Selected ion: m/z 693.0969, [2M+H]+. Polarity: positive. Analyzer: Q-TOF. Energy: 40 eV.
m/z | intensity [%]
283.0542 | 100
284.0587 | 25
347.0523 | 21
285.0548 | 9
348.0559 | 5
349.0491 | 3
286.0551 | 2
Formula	C16H14N2O3S2
Precursor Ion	C32H29N4O6S4+
